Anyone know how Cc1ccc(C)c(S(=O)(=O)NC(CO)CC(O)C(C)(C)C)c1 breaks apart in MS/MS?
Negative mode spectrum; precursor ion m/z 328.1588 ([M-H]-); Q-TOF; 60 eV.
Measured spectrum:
184.044[100%] (C8H10NO2S-)
78.974[68%] (HNO2S-)
79.982[55%] (H2NO2S-)
120.082[26%]
63.963[17%] (O2S-)
121.066[17%]
77.966[12%] (NO2S-)
105.071[10%] (C8H9-)
169.033[10%] (C8H9O2S-)
61.971[5%] (NOS-)
CCS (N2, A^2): 177.9
